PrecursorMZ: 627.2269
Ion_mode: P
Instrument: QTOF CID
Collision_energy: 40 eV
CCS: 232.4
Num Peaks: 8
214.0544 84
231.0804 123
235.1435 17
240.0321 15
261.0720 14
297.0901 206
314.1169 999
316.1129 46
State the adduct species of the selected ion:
[2M+H]+
Q: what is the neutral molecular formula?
C13H19N3O4S
Assign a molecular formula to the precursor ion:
C26H39N6O8S2+
Note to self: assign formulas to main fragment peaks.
314.1169 C13H20N3O4S+, 297.0901 C13H17N2O4S+, 214.0544 C9H12NO3S+
SMILES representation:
C=CCNC(=O)NCCc1ccc(OC)c(S(N)(=O)=O)c1
